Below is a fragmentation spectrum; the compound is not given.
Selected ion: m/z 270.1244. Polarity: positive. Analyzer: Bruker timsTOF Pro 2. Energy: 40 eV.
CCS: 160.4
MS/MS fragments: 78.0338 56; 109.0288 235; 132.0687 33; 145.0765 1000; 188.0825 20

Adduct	[M+H]+
Formula	C15H15N3O2
Smiles	Cc1ccoc1C(=O)NCCc1cn2ccccc2n1
